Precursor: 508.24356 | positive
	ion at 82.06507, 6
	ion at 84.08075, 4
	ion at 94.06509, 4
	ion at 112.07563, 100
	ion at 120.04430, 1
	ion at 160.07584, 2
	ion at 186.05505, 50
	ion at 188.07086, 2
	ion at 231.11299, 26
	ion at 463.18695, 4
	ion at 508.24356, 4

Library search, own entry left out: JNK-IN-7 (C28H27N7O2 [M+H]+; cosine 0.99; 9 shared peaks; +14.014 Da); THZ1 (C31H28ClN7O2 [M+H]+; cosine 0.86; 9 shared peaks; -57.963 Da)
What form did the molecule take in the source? [M+H]+
Neutral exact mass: 507.2383
Formulas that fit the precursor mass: C19H35F2N9OS2 (-2.2 ppm), C29H29N7O2 (-3.9 ppm), C17H39Cl2N7O6 (+4.7 ppm); 121 CHNOPSFCl formulas within 5 ppm
What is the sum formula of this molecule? C29H29N7O2
Formula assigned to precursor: C29H30N7O2+
What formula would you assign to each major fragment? 231.11299 C13H15N2O2+; 186.05505 C11H8NO2+; 112.07563 C6H10NO+
What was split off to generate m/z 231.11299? C16H15N5
State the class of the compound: Benzenoids > Benzene and substituted derivatives > Anilides
Propose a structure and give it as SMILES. c1(Nc2nccc(-c3cccnc3)n2)ccc(NC(=O)c2cccc(NC(=O)C=CCN(C)C)c2)cc1C
Common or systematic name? JNK-IN-8
Which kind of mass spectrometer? Orbitrap ID-X
Collision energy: 30% (normalized)
